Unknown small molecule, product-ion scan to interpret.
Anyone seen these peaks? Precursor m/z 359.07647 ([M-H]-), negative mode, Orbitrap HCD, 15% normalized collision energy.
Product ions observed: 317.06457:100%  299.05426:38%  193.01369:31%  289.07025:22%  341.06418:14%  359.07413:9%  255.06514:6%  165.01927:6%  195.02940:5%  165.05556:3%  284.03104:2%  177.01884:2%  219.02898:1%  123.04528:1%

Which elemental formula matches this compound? C18H16O8. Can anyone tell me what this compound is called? 3-O-acetylpadmatin. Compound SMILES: COc1cc(O)c2c(c1)OC(c1ccc(O)c(O)c1)C(OC(C)=O)C2=O. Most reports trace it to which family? Asteraceae.
